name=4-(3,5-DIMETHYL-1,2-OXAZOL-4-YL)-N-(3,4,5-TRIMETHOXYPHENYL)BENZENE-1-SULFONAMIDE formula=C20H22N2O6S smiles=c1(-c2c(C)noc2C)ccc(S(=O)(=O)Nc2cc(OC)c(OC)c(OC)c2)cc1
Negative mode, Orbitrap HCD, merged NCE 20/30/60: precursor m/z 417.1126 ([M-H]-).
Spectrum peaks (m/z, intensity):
|m/z (Th)|RelativeIntensity (%)|
|:---|:---|
|65.9979|45|
|171.0680|10|
|172.0759|30|
|236.0379|19|
|266.0450|11|
|387.0654|72|
|402.0890|74|
|417.1124|100|
